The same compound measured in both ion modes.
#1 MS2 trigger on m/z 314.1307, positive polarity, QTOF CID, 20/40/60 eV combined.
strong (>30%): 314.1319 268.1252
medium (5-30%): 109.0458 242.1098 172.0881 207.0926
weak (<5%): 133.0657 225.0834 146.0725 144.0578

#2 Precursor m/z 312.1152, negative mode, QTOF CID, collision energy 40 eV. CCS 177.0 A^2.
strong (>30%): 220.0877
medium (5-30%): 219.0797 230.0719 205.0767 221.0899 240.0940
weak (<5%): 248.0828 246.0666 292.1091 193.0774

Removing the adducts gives 313.1234 from 314.1307 as [M+H]+; 313.1225 from 312.1152 as [M-H]-.
Elemental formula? C17H16FN3O2. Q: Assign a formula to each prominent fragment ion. from the [M+H]+ precursor, 268.1252 C16H15FN3+, 242.1098 C14H13FN3+, 225.0834 C14H10FN2+, 109.0458 C7H6F+. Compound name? N-{2-[(2-fluorophenyl)methyl]-1H-1,3-benzodiazol-5-yl}-2-hydroxypropanamide. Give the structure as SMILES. CC(O)C(=O)Nc1ccc2[nH]c(Cc3ccccc3F)nc2c1.
